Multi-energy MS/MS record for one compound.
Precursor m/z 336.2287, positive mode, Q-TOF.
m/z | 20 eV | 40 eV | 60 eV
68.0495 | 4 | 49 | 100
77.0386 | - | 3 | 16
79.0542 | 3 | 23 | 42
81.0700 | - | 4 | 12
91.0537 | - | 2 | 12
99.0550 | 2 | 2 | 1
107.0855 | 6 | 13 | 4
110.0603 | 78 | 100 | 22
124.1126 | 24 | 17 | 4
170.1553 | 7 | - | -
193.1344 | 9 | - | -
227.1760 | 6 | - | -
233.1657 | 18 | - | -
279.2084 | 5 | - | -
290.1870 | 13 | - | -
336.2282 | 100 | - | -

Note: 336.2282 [C18H30N3O3+] is the top peak at low CE, replaced by 68.0495 [C4H6N+] once the energy is high.
Adduct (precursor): [M+H]+
Molecular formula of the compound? C18H29N3O3
Molecular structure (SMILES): CCOC1CC(NC(=O)N(C)Cc2c(C)noc2C)C12CCCC2
